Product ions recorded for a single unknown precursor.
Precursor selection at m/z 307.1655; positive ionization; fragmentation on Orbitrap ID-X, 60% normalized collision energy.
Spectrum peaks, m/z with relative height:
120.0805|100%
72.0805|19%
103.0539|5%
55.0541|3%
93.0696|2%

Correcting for [M+H]+, the parent compound comes out at 307.1655 - 1.0073 = 306.1582 Da.
Within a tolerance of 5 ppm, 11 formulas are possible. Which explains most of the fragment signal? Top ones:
C16H22N2O4 +0.9 ppm, 100%
C9H22N8O2S -1.4 ppm, 96%
C14H24F2N2OS +1.6 ppm, 96%
C17H18N6 -3.5 ppm, 100%
C10H23N6O3P +4.2 ppm, 96%
Fragment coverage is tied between C16H22N2O4 and C17H18N6; the assignment is C16H22N2O4 (+0.9 ppm, RDBE 7).
Which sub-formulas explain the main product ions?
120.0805 C8H10N+, loss of C8H13NO4; phenylalanine immonium
103.0539 C8H7+, loss of C8H16N2O4
72.0805 C4H10N+, loss of C12H13NO4; valine immonium
55.0541 C4H7+, loss of C12H16N2O4
Cleavage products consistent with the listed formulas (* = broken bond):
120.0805 *NC(*)Cc1ccccc1
103.0539 *C(*)Cc1ccccc1
72.0805 *NC(*)C(C)C
55.0541 *C(*)C(C)C
Matched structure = acetyl-phenylalanylvaline, C16H22N2O4, CC(=O)NC(Cc1ccccc1)C(=O)NC(C(=O)O)C(C)C
What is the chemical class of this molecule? Amino acids, peptides, and analogues
